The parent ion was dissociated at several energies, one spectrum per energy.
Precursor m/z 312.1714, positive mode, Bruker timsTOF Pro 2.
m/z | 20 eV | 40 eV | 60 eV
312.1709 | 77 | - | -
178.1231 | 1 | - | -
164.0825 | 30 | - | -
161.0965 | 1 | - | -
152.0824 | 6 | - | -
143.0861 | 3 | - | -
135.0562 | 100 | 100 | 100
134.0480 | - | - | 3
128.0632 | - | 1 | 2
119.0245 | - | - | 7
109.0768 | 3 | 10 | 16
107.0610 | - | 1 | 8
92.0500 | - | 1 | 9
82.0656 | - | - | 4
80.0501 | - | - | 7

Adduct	[M+H]+
Formula	C18H21N3O2
Smiles	Cc1cncc(NC(=O)NCC2CCOC2c2ccccc2)c1
Name	1-(5-methylpyridin-3-yl)-3-{[(2S,3R)-2-phenyloxolan-3-yl]methyl}urea
